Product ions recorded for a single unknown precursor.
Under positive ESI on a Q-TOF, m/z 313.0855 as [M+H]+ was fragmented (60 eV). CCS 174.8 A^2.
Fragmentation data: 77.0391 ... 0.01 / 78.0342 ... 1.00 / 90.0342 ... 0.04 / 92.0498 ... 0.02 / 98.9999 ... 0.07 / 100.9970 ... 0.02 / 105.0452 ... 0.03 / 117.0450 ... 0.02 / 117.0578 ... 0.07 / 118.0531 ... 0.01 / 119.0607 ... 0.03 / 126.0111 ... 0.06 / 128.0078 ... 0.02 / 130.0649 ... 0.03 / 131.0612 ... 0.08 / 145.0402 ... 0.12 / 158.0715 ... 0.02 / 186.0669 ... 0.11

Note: [M+H]+ assumed; M = 313.0855 - 1.0073 = 312.0782 Da.
Formula: C16H13ClN4O, +1.4 ppm, RDBE 12 (one of 69 candidates at 10 ppm).
Product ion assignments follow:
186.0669 C10H8N3O+, loss of C6H6ClN
126.0111 C6H5ClN+, loss of C10H9N3O
90.0342 C6H4N+, loss of C10H10ClN3O
78.0342 C5H4N+, loss of C11H10ClN3O
The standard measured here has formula C16H13ClN4O and structure c1(Cl)ccccc1NC(=O)c1cnn(-c2ccccn2)c1C.
